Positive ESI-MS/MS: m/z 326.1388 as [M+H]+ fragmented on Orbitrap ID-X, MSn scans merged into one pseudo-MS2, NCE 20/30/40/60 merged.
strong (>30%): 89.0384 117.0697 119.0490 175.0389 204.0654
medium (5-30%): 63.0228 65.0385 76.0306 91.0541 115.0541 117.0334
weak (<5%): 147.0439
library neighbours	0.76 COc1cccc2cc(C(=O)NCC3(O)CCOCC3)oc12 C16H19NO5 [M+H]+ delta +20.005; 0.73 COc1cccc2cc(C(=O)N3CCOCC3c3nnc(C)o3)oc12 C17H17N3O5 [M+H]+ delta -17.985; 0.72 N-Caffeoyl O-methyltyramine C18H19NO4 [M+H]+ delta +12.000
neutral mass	325.1314
formula	C19H19NO4
fragments	204.0654 C11H10NO3+, 175.0389 C10H7O3+, 119.0490 C8H7O+, 117.0697 C9H9+, 117.0334 C8H5O+, 115.0541 C9H7+, 91.0541 C7H7+, 89.0384 C7H5+
smiles	COc1cccc2cc(C(=O)NCCC(O)c3ccccc3)oc12
